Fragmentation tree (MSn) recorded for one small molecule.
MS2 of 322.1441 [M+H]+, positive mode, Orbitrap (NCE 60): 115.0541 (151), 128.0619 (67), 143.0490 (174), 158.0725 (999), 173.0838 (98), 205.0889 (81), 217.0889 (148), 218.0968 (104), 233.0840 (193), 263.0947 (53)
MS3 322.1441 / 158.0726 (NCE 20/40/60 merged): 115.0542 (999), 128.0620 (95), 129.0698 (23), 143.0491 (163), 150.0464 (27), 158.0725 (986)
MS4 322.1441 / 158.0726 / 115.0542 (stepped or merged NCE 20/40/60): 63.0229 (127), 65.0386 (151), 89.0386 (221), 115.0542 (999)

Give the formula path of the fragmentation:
C20H20NO3+, minus C9H10NO2 gives C11H10O+, minus C2H3O gives C9H7+
formula	C20H19NO3
smiles	c1(OC)cc(Nc2cccc(C(=O)OCC)c2)c2ccccc2c1
name	CDC25B-IN-1
